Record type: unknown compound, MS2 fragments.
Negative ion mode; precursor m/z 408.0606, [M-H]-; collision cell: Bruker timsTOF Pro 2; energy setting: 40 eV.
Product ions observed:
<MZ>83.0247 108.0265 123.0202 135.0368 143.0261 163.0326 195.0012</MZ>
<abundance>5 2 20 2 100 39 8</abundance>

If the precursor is [M-H]-, then M = 408.0606 + 1.0073 = 409.0679 Da.
Within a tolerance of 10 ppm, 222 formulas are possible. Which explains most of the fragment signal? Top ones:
C12H13F2N5O9 -0.6 ppm, 100%
C15H18ClF2N3O4S +1.0 ppm, 100%
C21H10F3N3O3 +1.1 ppm, 100%
C16H8FN9O4 -1.1 ppm, 100%
C18H11F4N3O4 -1.7 ppm, 100%
Explained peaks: C15H18ClF2N3O4S ties C12H13F2N5O9. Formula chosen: C15H18ClF2N3O4S (+1.0 ppm, RDBE 7).
How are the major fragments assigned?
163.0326 C5H5F2N2O2-, loss of C10H12ClNO2S
143.0261 C5H4FN2O2-, loss of C10H13ClFNO2S
123.0202 C5H3N2O2-, loss of C10H14ClF2NO2S
83.0247 C3H3N2O-, loss of C12H14ClF2NO3S
Substructure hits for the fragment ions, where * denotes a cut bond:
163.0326 *C(=O)NCC(=O)NCC(F)F
83.0247 *CNC(=O)CN*
The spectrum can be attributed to 2-{[2-chloro-5-(pyrrolidine-1-sulfonyl)phenyl]formamido}-N-(2,2-difluoroethyl)acetamide, C15H18ClF2N3O4S, O=C(CNC(=O)c1cc(S(=O)(=O)N2CCCC2)ccc1Cl)NCC(F)F.
